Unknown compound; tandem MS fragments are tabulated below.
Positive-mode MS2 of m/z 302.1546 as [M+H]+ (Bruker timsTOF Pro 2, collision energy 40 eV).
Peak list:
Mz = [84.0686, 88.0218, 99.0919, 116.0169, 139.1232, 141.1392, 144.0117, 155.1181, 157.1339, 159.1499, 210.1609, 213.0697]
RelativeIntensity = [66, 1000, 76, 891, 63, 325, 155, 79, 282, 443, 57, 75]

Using [M+H]+, the arithmetic 302.1546 - 1.0073 gives 301.1473 Da for M.
A 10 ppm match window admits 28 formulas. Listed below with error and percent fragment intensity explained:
C10H24FN3O4S +0.6 ppm, 64%
C13H23N3O3S +4.4 ppm, 100%
C8H24ClN7OS +7.2 ppm, 69%
C8H21F2N7OS -7.7 ppm, 93%
C18H23NOS -9.0 ppm, 54%
The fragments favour C13H23N3O3S (+4.4 ppm; RDBE 4).
Taking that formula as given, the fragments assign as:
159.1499 C8H19N2O+, loss of C5H5NO2S
157.1339 C8H17N2O+, loss of C5H7NO2S
141.1392 C8H17N2+, loss of C5H7NO3S
116.0169 C4H6NOS+, loss of C9H18N2O2
88.0218 C3H6NS+, loss of C10H18N2O3
Bond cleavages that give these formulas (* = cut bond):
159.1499 *N1CCN(CC(O)CC)CC1
157.1339 *N1CCN(CC(O)CC)CC1
141.1392 *C(CC)CN1CCN(*)CC1
116.0169 *CN1CSCC1=O
The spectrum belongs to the C13H23N3O3S compound CCC(O)CN1CCN(C(=O)CN2CSCC2=O)CC1.
